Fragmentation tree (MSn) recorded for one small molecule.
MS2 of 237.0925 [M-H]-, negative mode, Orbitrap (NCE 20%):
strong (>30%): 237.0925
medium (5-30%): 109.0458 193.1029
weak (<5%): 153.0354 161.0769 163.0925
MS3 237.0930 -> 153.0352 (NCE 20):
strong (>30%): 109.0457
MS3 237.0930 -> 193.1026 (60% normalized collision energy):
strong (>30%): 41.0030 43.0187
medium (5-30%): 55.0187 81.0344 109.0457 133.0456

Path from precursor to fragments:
C13H14FO3- -(C5H8O)-> C8H6FO2-
C13H14FO3- -(CO2)-> C12H14FO-
formula: C13H15FO3
smiles: O=C(O)C1(Cc2ccc(F)cc2)CCCCO1
